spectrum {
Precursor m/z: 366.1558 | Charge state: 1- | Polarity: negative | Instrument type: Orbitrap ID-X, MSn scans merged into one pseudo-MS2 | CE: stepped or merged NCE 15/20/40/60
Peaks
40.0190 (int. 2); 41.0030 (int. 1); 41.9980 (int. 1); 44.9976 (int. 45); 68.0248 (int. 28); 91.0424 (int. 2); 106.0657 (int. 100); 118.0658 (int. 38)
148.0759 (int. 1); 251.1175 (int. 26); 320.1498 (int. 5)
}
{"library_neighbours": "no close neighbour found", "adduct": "[M+HCOO]-", "formula": "C18H19N5O", "fragments": "320.1498 C18H18N5O-; 251.1175 C16H15N2O-; 118.0658 C8H8N-; 106.0657 C7H8N-; 68.0248 C2H2N3-", "neutral_losses": "CH2O2 (formic acid from the adduct) to 320.1498", "smiles": "c1(NC(=O)NC(Cn2nccn2)c2ccccc2)cccc(C)c1"}
